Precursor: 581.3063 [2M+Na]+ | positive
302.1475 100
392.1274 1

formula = C14H21N3O3
fragments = 302.1475 C14H21N3NaO3+
instrument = Bruker timsTOF Pro 2
collision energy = 40 eV
ccs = 241.4
